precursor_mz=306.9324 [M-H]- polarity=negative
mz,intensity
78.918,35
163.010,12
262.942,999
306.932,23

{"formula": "C9H4BrF3N2O2", "fragments": "78.918 Br-", "diagnostic_ions": "78.918 = bromide", "smiles": "O=C(O)c1cn2cc(Br)cc(C(F)(F)F)c2n1", "instrument": "Orbitrap ID-X", "collision_energy": "NCE 20"}
